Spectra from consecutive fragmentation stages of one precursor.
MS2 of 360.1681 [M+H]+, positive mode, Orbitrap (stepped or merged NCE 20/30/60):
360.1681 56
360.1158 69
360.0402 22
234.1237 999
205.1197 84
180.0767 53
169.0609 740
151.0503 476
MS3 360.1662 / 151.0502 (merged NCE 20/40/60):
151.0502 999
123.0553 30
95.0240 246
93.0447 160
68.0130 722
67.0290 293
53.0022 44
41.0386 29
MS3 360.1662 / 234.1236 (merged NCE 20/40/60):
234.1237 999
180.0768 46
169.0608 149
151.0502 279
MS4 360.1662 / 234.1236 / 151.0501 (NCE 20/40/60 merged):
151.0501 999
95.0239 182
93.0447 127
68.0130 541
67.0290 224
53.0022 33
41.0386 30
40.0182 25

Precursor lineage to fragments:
C17H22N5O4+, minus C10H15N3O2 gives C7H7N2O2+
C17H22N5O4+, minus C5H6N2O2 gives C12H16N3O2+, minus C5H9N gives C7H7N2O2+
- Deduce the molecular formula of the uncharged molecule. C17H21N5O4
- Write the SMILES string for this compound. COc1cncc(OC2CCCN(C(=O)c3cc4n(n3)CCCO4)C2)n1
